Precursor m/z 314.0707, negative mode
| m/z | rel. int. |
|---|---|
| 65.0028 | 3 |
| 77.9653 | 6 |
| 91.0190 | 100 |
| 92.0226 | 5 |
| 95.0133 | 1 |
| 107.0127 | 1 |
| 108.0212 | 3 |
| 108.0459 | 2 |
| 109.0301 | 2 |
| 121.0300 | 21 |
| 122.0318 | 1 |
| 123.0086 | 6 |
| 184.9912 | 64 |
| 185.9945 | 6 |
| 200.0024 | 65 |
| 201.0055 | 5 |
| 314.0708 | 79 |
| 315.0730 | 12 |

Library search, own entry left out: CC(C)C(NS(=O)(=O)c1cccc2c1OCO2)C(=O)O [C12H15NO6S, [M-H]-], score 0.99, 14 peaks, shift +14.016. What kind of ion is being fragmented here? [M-H]-. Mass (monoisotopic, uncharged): 315.0777. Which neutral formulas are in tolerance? C13H17NO6S (+1.0 ppm), C7H15F5N3O3P (+2.7 ppm), C12H7F2N9 (-4.0 ppm), C11H14FN5O3S (-6.9 ppm), C9H19ClFN5S2 (+8.0 ppm); 56 CHNOPSFCl formulas within 10 ppm. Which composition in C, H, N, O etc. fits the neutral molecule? C13H17NO6S. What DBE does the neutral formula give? 6. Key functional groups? carboxylic acid; sulfonamide; benzene ring. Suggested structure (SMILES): CC(C)CC(NS(=O)(=O)c1cccc2c1OCO2)C(=O)O. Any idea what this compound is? (2R)-2-(1,3-dioxaindane-4-sulfonamido)-4-methylpentanoic acid. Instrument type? Bruker timsTOF Pro 2. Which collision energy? 20/40/60 eV combined. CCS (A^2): 165.8.
